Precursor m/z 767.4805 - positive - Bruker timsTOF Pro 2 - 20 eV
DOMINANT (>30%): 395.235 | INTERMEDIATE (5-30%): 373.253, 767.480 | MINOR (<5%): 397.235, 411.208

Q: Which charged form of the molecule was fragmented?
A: [2M+Na]+
Q: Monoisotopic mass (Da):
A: 372.2447
Q: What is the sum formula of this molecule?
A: C19H36N2O3S
